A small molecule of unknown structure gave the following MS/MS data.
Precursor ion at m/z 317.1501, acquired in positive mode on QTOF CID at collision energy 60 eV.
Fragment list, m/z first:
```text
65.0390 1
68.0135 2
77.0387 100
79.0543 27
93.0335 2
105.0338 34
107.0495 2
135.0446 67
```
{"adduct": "[M+H]+", "fragments": "135.0446 C8H7O2+, 105.0338 C7H5O+, 77.0387 C6H5+", "formula": "C17H20N2O4", "rdbe": "9", "smiles": "c1cc(CN(CC)C(=O)c2cc(C(C)C)no2)c2c(c1)OCO2"}
